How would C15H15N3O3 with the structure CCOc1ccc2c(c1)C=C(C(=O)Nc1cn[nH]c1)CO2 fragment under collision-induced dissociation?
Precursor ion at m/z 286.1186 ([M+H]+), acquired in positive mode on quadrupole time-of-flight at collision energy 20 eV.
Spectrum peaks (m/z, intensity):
Ion m/z	abundance	annotation
203.071	100	C12H11O3+
286.118	22	C15H16N3O3+
175.076	19	C11H11O2+
148.051	11	C7H6N3O+
110.035	4	C4H4N3O+
232.108	4
147.044	4	C9H7O2+
177.091	4	C11H13O2+
